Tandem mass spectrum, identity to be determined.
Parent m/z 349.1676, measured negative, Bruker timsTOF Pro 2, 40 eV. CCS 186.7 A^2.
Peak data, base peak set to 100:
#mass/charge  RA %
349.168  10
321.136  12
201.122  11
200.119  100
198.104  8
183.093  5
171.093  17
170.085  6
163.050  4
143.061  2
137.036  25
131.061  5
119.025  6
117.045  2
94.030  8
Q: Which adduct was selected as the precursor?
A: [M-H]-
Q: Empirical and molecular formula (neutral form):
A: C20H22N4O2
Q: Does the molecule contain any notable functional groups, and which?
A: amide; benzene ring; pyridine; piperidine; imidazole
Q: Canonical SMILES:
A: CCOc1ncccc1C(=O)N1CCCC(c2nc3ccccc3[nH]2)C1
